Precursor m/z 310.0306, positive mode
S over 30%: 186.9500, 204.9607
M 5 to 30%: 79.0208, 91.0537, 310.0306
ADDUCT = [M+H]+
FORMULA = C11H12BrN5O
PRECURSOR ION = C11H13BrN5O+
RDBE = 8
GROUPS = amide; pyrazole; pyrimidine; aryl bromide
SMILES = Cc1cc(C)nc(NC(=O)c2nn(C)cc2Br)n1
INSTRUMENT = Orbitrap ID-X
COLLISION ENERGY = 30% (normalized)
